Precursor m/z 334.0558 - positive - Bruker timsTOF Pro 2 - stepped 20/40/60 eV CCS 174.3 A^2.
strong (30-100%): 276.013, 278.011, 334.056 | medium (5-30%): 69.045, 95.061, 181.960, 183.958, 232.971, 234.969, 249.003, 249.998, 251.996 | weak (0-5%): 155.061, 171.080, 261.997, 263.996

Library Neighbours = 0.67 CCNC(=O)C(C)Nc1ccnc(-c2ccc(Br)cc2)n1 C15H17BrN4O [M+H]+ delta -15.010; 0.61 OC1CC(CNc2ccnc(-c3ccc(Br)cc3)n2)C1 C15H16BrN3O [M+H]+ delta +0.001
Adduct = [M+H]+
Formula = C15H16BrN3O
Precursor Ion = C15H17BrN3O+
Rdbe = 9
Groups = alcohol, benzene ring, pyrimidine, aryl bromide
Smiles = OCC1CC(Nc2ccnc(-c3ccc(Br)cc3)n2)C1
